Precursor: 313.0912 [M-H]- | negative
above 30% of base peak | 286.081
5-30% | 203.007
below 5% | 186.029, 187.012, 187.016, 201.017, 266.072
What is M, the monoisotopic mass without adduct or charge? 314.0991
Which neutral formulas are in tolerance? C18H16ClFN2 (-0.4 ppm), C13H13F3N4O2 (-1.9 ppm), C15H17ClF2N2O (-4.0 ppm), C9H23N4O2PS2 (-4.9 ppm), C11H19FO9 (-9.0 ppm); 57 CHNOPSFCl formulas within 10 ppm
What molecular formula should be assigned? C13H13F3N4O2
Which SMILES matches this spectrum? CC1OCCN(c2nc(C(F)(F)F)ccc2C#N)C1C(N)=O
Instrument: Bruker timsTOF Pro 2
Energy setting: 20/40/60 eV combined
CCS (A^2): 170.0
